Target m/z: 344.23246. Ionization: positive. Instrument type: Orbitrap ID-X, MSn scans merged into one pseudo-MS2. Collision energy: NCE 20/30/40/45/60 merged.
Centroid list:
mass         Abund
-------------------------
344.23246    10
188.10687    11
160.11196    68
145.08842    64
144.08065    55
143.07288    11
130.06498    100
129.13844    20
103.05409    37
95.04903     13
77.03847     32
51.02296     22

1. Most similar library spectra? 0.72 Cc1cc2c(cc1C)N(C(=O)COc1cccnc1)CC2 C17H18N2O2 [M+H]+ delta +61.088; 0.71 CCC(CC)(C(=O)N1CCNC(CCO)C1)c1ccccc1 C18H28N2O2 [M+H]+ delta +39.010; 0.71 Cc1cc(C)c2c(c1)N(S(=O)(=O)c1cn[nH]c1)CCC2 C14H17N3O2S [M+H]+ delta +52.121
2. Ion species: [M+H]+
3. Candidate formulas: C15H30ClN7 (+0.2 ppm), C10H27F2N9O2 (-1.1 ppm), C20H29N3O2 (-2.3 ppm), C13H29N9S (-4.3 ppm); 10 CHNOPSFCl formulas within 5 ppm
4. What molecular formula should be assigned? C20H29N3O2
5. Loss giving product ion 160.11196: C9H16N2O2
6. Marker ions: 77.03847 = phenyl
7. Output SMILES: CCCN1CCN(C(=O)CN2C(=O)C(C)(C)c3cc(C)ccc32)CC1
8. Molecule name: 3,3,5-TRIMETHYL-1-[2-OXO-2-(4-PROPYLPIPERAZIN-1-YL)ETHYL]-2,3-DIHYDRO-1H-INDOL-2-ONE
